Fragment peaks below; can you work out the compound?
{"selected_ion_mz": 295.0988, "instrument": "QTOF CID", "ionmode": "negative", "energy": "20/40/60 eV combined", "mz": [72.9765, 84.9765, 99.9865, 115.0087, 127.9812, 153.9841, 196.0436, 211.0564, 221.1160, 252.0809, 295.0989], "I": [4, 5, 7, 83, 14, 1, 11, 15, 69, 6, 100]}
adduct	[M-H]-
formula	C11H16N6O2S
smiles	Cn1nnnc1SCC(=O)Nc1cc(C(C)(C)C)no1
